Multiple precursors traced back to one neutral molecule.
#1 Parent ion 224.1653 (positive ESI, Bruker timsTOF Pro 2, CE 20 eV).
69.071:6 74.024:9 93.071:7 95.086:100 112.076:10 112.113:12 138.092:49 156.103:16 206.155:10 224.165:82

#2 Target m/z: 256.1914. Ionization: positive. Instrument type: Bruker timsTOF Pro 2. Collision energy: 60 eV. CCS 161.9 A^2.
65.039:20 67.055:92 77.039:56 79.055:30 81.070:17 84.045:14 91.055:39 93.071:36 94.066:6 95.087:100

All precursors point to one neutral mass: 255.1842 from 224.1653 as [M+H-CH3OH]+; 255.1841 from 256.1914 as [M+H]+.
Candidate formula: C14H25NO3
Q: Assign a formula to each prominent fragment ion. from the [M+H-CH3OH]+ precursor, 156.103 C8H14NO2+, 138.092 C8H12NO+, 112.113 C7H14N+, 112.076 C6H10NO+, 95.086 C7H11+
Best-matching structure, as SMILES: C1CCC1(CC(=O)NCC1(CO)CCCC1)OC
